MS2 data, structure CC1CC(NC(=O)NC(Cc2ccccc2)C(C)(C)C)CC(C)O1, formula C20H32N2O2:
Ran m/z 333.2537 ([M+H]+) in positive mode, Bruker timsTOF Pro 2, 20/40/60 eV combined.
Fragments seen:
69.0698 31 <C5H9+>
91.0544 16 <C7H7+>
95.0855 3 <C7H11+>
105.0700 18 <C8H9+>
113.0964 29 <C7H13O+>
130.1231 100 <C7H16NO+>
221.1654 7 <C13H21N2O+>
333.2537 18 <C20H33N2O2+>
CCS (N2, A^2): 180.1
